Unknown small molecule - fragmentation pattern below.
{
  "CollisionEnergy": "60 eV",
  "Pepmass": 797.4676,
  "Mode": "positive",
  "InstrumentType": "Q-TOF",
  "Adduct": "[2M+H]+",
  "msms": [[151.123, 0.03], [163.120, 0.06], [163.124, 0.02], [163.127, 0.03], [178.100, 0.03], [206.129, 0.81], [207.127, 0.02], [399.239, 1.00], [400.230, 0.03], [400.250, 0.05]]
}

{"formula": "C22H30N4O3", "smiles": "CCN(CC1COc2ccccc2O1)C(=O)NCc1ccc(N(CC)CC)nc1"}
